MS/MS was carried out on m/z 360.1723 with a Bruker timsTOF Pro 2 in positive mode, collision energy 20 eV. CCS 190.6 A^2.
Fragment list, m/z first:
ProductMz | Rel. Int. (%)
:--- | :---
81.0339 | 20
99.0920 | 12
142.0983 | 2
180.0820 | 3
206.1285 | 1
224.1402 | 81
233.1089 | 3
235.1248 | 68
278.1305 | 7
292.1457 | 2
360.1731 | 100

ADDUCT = [M+H]+
NEUTRAL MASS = 359.1645
FRAGMENTS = 235.1248 C13H16FN2O+; 99.0920 C5H11N2+; 81.0339 C5H5O+
FORMULA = C19H22FN3O3
RDBE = 10
GROUPS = amide; tertiary amine; benzene ring; piperazine; furan; aryl fluoride
SMILES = O=C(CN1CCN(C(=O)Cc2ccccc2F)CC1)NCc1ccco1
